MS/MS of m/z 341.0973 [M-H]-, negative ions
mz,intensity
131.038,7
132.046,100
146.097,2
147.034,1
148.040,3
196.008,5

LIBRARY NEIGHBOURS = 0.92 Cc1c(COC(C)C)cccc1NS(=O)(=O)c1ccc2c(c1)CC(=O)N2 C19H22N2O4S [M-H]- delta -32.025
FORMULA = C18H18N2O3S
PRECURSOR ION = C18H17N2O3S-
SMILES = O=C1Cc2cc(S(=O)(=O)Nc3cccc4c3CCCC4)ccc2N1
INSTRUMENT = Bruker timsTOF Pro 2
COLLISION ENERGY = 60 eV
CCS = 182.9
